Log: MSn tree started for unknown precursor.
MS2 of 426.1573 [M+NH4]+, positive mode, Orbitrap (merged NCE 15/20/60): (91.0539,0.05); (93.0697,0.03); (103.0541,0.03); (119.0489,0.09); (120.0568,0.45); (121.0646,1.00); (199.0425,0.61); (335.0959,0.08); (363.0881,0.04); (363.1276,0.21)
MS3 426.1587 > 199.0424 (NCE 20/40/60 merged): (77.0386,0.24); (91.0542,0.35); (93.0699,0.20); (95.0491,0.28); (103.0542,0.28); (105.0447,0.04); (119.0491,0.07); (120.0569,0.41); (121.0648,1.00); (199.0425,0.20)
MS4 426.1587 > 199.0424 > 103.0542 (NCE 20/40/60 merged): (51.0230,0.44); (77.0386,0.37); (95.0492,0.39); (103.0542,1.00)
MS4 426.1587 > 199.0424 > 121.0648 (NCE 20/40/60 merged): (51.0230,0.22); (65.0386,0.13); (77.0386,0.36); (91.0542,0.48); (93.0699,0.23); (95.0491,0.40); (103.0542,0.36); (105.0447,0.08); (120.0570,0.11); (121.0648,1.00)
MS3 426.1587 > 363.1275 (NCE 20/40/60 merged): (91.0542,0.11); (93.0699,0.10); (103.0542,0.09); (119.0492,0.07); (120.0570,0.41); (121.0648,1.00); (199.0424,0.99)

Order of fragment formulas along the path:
C20H28NO7S+ -(C11H17NO4)-> C9H11O3S+ -(CH4O3S)-> C8H7+
C20H28NO7S+ -(C11H17NO4)-> C9H11O3S+ -(CH2O2S)-> C8H9O+
C20H28NO7S+ -(CH5NO2)-> C19H23O5S+
{"formula": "C20H24O7S", "class": "Phenylpropanoids and polyketides / Phenylpropanoic acids", "smiles": "CCOC(Cc1ccc(OCCc2ccc(OS(C)(=O)=O)cc2)cc1)C(=O)O", "name": "Tesaglitazar"}
